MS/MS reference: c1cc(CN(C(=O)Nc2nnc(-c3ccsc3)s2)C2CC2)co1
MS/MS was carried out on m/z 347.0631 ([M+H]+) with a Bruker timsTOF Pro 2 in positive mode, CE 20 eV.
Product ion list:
| m/z | int | ion |
| :--- | :--- | :--- |
| 81.034 | 14 | C5H5O+ |
| 138.092 | 30 | C8H12NO+ |
| 209.980 | 100 | C7H4N3OS2+ |
| 264.027 | 12 | C11H10N3OS2+ |
| 290.006 | 3 | C12H8N3O2S2+ |
| 347.064 | 59 | C15H15N4O2S2+ |
Collision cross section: 181.0
